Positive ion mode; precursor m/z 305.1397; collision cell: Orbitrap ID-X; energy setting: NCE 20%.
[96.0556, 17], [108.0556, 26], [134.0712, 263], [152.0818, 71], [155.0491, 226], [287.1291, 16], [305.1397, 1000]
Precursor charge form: [M+H]+. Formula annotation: C18H16N4O. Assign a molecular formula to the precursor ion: C18H17N4O+. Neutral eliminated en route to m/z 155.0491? C7H10N4. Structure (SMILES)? O=C(c1cccc2ccccc12)N1CC(Nc2ncccn2)C1.
